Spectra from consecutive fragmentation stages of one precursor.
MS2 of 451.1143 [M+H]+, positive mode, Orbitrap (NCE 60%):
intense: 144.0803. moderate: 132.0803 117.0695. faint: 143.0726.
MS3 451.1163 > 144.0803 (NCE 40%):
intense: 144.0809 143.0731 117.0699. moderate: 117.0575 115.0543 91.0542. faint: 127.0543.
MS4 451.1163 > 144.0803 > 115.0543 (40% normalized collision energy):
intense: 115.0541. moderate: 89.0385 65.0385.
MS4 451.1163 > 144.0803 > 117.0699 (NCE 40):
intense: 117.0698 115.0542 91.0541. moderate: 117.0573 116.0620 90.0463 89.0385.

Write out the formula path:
C21H24FN2O4S2+ -(C11H14FNO4S2)-> C10H10N+ -(CH3N)-> C9H7+
C21H24FN2O4S2+ -(C11H14FNO4S2)-> C10H10N+ -(CHN)-> C9H9+
Q: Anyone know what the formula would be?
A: C21H23FN2O4S2
Q: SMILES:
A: Cc1cc(S(=O)(=O)C2CS(=O)(=O)CC2NCCc2c[nH]c3ccccc23)ccc1F
